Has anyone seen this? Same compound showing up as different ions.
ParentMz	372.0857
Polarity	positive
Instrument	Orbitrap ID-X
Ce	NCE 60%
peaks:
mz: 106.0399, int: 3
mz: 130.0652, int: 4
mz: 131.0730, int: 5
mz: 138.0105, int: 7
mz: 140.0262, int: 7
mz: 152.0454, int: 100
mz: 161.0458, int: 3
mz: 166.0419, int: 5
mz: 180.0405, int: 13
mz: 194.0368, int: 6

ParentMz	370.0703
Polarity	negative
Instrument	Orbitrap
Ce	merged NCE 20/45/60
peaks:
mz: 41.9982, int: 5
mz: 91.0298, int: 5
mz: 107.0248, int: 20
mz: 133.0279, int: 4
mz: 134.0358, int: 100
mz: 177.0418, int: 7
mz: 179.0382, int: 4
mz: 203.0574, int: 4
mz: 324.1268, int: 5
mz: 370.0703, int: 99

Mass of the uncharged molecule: 371.0784 from 372.0857 as [M+H]+; 371.0776 from 370.0703 as [M-H]-.
Formula: C17H14ClN5O3
Fragments: from the [M-H]- precursor, 177.0418 C7H5N4O2-, 134.0358 C6H4N3O-, 107.0248 C5H3N2O-, 91.0298 C5H3N2-, 41.9982 CNO-
Smiles: O=C(NC1CCN(c2cccc(Cl)c2)C1=O)c1ccc2[nH]c(=O)[nH]c2n1
Name: N-[1-(3-chlorophenyl)-2-oxopyrrolidin-3-yl]-2-oxo-1H,2H,3H-imidazo[4,5-b]pyridine-5-carboxamide
